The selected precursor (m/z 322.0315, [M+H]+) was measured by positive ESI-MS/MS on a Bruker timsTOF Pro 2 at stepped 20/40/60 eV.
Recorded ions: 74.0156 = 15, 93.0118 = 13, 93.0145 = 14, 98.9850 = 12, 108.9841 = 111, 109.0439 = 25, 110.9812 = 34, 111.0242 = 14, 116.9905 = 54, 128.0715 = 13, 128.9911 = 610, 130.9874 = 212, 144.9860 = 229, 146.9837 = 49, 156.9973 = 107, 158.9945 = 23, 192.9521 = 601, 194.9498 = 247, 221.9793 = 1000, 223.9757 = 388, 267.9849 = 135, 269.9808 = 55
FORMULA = C12H13ClFNO4S
SMILES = O=C(O)CN(CC1CC1)S(=O)(=O)c1ccc(F)cc1Cl
